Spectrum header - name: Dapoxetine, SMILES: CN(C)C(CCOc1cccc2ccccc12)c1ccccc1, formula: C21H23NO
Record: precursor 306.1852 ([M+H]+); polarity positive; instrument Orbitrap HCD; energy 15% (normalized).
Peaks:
m_z 261.127 h 100 ann C19H17O+, m_z 306.185 h 26 ann C21H24NO+, m_z 183.080 h 22 ann C13H11O+, m_z 46.065 h 18 ann C2H8N+, m_z 117.070 h 7 ann C9H9+, m_z 157.065 h 6 ann C11H9O+
